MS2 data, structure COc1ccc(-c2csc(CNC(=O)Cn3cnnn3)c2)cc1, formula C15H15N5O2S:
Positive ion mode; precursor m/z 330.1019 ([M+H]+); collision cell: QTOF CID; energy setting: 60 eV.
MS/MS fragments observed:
{"MZ": [203.0529, 188.0294, 187.0220, 176.0293, 175.0450, 171.0268, 164.0296, 160.0347, 159.0806, 159.0268, 158.0730, 149.0060, 144.0575, 143.0499, 134.0194, 128.0623, 127.0546, 121.0109, 116.0619, 115.0546], "RelativeIntensity": [8.0, 27.0, 19.3, 6.6, 4.5, 42.7, 54.1, 100.0, 12.6, 33.3, 10.3, 83.3, 33.9, 13.6, 9.9, 19.2, 17.9, 22.0, 23.7, 51.0]}
Collision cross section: 174.6
